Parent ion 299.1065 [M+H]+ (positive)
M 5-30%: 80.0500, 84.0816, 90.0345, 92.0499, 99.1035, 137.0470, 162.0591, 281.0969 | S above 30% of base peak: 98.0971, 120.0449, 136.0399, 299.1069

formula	C13H18N2O4S
rdbe	6
groups	carboxylic acid; aniline nitrogen; sulfonamide; benzene ring; piperidine
name	3-{[(3-methylpiperidin-1-yl)sulfonyl]amino}benzoic acid
smiles	CC1CCCN(S(=O)(=O)Nc2cccc(C(=O)O)c2)C1
instrument	Bruker timsTOF Pro 2
collision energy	stepped 20/40/60 eV
ccs	163.2
